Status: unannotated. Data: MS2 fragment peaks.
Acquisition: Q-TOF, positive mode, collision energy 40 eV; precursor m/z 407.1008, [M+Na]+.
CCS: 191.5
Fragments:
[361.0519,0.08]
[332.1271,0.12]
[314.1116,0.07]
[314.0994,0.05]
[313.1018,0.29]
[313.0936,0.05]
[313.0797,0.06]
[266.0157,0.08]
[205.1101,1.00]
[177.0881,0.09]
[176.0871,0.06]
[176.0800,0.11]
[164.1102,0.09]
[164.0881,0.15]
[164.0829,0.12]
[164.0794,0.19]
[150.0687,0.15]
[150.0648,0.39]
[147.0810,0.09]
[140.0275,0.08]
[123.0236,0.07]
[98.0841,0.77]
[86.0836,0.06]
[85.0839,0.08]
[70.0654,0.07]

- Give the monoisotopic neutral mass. 384.1102
- Annotated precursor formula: C18H17ClN6NaO2+
- Which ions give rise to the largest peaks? 205.1101 C10H13N4O+; 150.0648 C5H9N3NaO+; 98.0841 C5H10N2+
- Any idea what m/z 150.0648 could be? C5H9N3NaO+
- Which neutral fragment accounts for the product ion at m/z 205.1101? C8H4ClN2NaO
- What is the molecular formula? C18H17ClN6O2
- In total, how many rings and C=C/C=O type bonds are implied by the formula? 13
- What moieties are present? amide, tertiary amine, benzene ring, piperazine, aryl chloride
- What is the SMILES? O=C(c1cnccn1)N1CCN(Cc2nc(-c3ccc(Cl)cc3)no2)CC1
- Assigned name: 2-(4-{[3-(4-chlorophenyl)-1,2,4-oxadiazol-5-yl]methyl}piperazine-1-carbonyl)pyrazine
